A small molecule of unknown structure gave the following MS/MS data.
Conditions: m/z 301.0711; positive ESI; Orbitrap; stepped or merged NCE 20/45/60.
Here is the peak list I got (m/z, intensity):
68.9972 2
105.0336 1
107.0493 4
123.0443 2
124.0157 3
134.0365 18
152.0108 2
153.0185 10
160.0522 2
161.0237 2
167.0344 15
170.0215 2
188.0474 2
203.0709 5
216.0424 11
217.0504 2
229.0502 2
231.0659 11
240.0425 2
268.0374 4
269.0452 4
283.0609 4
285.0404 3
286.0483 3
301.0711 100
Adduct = [M+H]+
Formula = C16H12O6
Smiles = COc1cc(O)cc2occ(-c3ccc(O)cc3O)c(=O)c12
Name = Barpisoflavone A
